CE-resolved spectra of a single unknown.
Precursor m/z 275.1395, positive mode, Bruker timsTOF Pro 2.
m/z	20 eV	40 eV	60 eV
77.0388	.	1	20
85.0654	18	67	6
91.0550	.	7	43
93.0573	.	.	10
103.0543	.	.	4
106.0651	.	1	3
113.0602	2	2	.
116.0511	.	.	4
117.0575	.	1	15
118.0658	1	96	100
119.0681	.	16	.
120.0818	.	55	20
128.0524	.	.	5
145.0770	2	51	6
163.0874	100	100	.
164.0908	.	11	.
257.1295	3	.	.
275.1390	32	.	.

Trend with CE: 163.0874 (C9H11N2O+) dominant early, 118.0658 (C8H8N+) dominant late.
adduct	[M+H]+
fragments	163.0874 C9H11N2O+, 145.0770 C9H9N2+, 120.0818 C8H10N+, 118.0658 C8H8N+, 117.0575 C8H7N+, 93.0573 C6H7N+, 85.0654 C5H9O+, 77.0388 C6H5+
formula	C15H18N2O3
smiles	CC1CCOC1C(=O)N1CCNC(=O)c2ccccc21
